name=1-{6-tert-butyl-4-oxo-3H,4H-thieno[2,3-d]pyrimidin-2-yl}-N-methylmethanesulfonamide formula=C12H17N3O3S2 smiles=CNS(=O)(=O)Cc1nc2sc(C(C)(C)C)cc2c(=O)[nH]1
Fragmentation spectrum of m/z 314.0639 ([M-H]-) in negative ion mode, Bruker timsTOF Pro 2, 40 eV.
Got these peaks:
m_z <- c(205.044, 206.052, 220.032, 221.076, 235.056, 236.086)
abundance <- c(293, 653, 39, 1000, 353, 48)
assignment <- c("C10H9N2OS-", "C10H10N2OS-", NA, "C11H13N2OS-", NA, NA)
CCS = 174.7
